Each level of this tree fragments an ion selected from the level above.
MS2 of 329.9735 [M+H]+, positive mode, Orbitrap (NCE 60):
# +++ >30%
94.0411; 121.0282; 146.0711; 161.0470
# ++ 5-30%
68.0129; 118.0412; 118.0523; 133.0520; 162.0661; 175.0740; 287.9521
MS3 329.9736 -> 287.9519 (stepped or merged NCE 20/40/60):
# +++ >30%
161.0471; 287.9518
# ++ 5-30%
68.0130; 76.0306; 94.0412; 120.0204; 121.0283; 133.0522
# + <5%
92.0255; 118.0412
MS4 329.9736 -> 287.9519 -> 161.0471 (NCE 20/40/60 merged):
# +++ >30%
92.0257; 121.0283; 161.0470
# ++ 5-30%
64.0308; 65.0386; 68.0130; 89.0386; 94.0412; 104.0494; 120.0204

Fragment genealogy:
C10H9IN3O2+ -(CH2N2)-> C9H7INO2+
What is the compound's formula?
C10H8IN3O2
Report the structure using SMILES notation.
Nc1nc(Oc2ccc(I)cc2)cc(=O)[nH]1
Identity:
2-amino-6-(4-iodophenoxy)-4-pyrimidinol
